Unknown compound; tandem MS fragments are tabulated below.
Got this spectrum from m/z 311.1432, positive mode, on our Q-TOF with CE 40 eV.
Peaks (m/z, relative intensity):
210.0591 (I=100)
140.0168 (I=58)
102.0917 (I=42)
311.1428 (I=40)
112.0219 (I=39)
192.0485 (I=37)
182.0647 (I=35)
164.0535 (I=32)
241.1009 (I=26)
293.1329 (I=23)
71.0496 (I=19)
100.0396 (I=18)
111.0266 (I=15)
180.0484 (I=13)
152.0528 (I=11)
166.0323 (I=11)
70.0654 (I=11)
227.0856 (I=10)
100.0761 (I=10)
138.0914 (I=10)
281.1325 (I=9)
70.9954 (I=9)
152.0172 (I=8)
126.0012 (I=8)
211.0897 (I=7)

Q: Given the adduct [M+H]+, what is the neutral mass? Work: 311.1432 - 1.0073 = 310.1359 Da.
There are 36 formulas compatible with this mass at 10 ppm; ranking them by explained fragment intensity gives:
C15H22N2O3S +2.6 ppm, 99%
C8H19FN8O2S +7.6 ppm, 91%
C9H23N6O2PS +5.9 ppm, 89%
C10H23ClN6OS +5.4 ppm, 64%
C15H22N2O3S explains the most fragment signal, so it is taken as the formula (+2.6 ppm, 6 rings plus double bonds).
Formulas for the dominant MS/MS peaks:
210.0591 C10H12NO2S+, loss of C5H11NO
192.0485 C10H10NOS+, loss of C5H13NO2
182.0647 C9H12NOS+, loss of C6H11NO2
164.0535 C9H10NS+, loss of C6H13NO3
140.0168 C6H6NOS+, loss of C9H17NO2
112.0219 C5H6NS+, loss of C10H17NO3
102.0917 C5H12NO+, loss of C10H11NO2S
Cleavage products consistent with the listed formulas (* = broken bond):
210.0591 *C(=O)c1sc(C2CCCOC2)nc1C
182.0647 *c1sc(C2CCCOC2)nc1C
102.0917 *N1CCC(OC)C1
Candidate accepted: COC1CCN(C(=O)c2sc(C3CCCOC3)nc2C)C1, C15H22N2O3S.
